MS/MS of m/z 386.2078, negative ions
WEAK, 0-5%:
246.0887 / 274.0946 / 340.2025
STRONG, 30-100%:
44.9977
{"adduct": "[M+HCOO]-", "formula": "C20H27N3O2", "smiles": "C1(C)(CNC(=O)N2CC(=O)NC3CCCCC32)Cc2ccccc2C1", "instrument": "Orbitrap ID-X", "collision_energy": "NCE 15/20/60 merged"}
